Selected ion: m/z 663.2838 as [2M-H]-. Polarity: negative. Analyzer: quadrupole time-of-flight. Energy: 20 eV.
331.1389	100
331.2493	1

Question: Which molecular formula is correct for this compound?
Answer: C14H19F3N4O2
Question: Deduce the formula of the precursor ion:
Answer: C28H37F6N8O4-
Question: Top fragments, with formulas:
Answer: 331.1389 C14H18F3N4O2-
